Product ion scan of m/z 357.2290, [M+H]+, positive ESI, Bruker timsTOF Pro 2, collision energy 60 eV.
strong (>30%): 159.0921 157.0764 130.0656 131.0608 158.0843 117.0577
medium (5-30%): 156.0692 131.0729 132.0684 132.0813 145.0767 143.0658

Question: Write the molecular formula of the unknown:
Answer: C20H28N4O2
Question: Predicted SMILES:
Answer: N(CCC1CCCOC1)C(=O)N1CCN(c2cccc3[nH]ccc23)CC1
